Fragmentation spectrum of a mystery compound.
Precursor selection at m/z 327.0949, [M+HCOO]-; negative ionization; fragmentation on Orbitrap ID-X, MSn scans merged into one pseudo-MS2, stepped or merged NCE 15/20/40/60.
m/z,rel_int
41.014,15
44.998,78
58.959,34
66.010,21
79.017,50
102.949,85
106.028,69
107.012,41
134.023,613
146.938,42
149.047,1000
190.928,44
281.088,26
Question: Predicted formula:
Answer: C11H14N4O5
Question: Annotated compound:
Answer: 1-Methylinosine
Question: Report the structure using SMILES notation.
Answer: Cn1cnc2c(ncn2C2OC(CO)C(O)C2O)c1=O
